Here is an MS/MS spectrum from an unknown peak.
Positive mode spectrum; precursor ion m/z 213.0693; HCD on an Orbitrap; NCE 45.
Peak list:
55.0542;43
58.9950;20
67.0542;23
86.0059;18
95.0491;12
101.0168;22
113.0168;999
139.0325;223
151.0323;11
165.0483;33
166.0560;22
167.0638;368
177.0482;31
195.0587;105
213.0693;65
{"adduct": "[M+H]+", "neutral_mass": "212.0619", "fragments": "167.0638 C8H11N2S+, 139.0325 C6H7N2S+, 113.0168 C4H5N2S+", "formula": "C9H12N2O2S", "smiles": "N1(c2nccs2)CCC(C(=O)O)CC1"}
